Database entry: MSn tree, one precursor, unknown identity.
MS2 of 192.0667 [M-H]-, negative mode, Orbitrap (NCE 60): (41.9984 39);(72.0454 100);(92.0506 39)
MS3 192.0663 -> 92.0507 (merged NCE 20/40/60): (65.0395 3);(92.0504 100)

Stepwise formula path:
C10H10NO3- -(C4H4O3)-> C6H6N-
Question: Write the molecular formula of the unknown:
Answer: C10H11NO3
Question: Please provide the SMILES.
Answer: CCC(=O)Nc1cccc(C(=O)O)c1
